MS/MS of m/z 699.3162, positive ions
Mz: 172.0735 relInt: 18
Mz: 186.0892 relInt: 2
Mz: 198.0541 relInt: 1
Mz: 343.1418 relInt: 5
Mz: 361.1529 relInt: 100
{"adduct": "[2M+Na]+", "formula": "C20H22N2O3", "fragments": "361.1529 C20H22N2NaO3+; 343.1418 C20H20N2NaO2+; 172.0735 C9H11NNaO+", "smiles": "COc1ccccc1C1CC1NC(=O)NC1c2ccccc2CC1O", "instrument": "Bruker timsTOF Pro 2", "collision_energy": "60 eV", "ccs": "263.3"}
